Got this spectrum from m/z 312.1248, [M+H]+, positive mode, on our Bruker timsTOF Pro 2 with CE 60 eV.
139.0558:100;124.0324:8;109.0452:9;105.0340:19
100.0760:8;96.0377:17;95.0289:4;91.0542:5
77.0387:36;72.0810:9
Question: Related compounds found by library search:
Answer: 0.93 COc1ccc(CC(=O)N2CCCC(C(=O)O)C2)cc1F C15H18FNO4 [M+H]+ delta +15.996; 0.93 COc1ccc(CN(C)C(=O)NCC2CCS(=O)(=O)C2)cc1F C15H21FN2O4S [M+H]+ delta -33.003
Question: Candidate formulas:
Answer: C12H19F2NO6 (-1.7 ppm), C15H18FNO5 (+2.0 ppm), C12H18N5O3P (+9.0 ppm); 38 CHNOPSFCl formulas within 10 ppm
Question: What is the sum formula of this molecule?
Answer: C15H18FNO5
Question: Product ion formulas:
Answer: 139.0558 C8H8FO+, 109.0452 C7H6F+, 105.0340 C7H5O+, 96.0377 C6H5F+, 77.0387 C6H5+
Question: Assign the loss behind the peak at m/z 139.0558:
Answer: C7H11NO4
Question: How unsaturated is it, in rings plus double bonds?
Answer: 7
Question: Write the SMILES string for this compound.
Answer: COc1ccc(CC(=O)N2CC(C)OC(C(=O)O)C2)cc1F
Question: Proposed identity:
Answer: rac-(2R,6S)-4-[2-(3-fluoro-4-methoxyphenyl)acetyl]-6-methylmorpholine-2-carboxylic acid
